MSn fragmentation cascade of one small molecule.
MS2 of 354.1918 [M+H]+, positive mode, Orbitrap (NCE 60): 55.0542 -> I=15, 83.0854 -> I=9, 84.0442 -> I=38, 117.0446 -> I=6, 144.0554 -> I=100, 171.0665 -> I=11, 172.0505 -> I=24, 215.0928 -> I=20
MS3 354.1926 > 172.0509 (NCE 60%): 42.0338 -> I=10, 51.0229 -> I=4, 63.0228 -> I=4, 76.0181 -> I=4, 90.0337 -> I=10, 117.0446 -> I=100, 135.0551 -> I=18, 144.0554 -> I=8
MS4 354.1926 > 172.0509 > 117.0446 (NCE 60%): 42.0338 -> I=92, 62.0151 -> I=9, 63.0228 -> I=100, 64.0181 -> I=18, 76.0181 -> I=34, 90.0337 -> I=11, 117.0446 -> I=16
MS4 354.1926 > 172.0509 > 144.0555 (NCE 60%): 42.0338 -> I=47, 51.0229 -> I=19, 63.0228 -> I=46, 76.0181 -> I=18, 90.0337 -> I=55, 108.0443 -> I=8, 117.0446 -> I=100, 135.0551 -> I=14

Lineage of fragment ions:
C19H24N5O2+ -(C10H18N2O)-> C9H6N3O+ -(C2HNO)-> C7H5N2+
C19H24N5O2+ -(C10H18N2O)-> C9H6N3O+ -(CO)-> C8H6N3+
Question: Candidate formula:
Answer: C19H23N5O2
Question: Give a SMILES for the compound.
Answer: O=C(NC1CCN(C2CCCCC2)C1=O)c1ccnc(-c2ncc[nH]2)c1
